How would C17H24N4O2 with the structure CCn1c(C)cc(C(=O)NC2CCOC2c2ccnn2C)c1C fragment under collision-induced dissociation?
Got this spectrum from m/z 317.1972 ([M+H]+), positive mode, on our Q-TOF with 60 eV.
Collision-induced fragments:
79.055	58	C6H7+
81.071	38
83.061	60	C4H7N2+
93.058	21	C6H7N+
94.066	177	C6H8N+
96.081	34	C6H10N+
107.074	69	C7H9N+
109.040	25	C5H5N2O+
120.045	35	C7H6NO+
121.052	48
122.060	764	C7H8NO+
122.097	30	C8H12N+
124.113	23	C8H14N+
150.092	999	C9H12NO+
Ion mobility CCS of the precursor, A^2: 180.6
